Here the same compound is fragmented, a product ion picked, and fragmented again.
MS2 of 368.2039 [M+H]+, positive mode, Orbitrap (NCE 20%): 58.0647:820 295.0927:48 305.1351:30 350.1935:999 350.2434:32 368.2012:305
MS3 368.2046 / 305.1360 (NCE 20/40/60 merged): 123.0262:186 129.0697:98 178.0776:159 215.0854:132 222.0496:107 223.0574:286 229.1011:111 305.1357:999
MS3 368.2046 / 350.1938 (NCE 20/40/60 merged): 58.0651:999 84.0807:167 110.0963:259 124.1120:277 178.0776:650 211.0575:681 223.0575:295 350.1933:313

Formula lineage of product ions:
C23H30NOS+, minus C2H9NO gives C21H21S+
C23H30NOS+, minus H2O gives C23H28NS+
Formula	C23H29NOS
Smiles	CN(C)CC1CCCCC1C1(O)c2ccccc2CSc2ccccc21
Name	11-)2-)(dimethylamino)methyl(cyclohexyl(-6H-benzo)c()1(benzothiepin-11-ol
